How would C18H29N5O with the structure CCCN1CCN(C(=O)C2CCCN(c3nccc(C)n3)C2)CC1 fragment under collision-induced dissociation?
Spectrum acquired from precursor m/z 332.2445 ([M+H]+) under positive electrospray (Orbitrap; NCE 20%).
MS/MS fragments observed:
<5%: 176.118 [C10H14N3+] | 5-30%: 204.113 [C11H14N3O+] | >30%: 332.244 [C18H30N5O+]
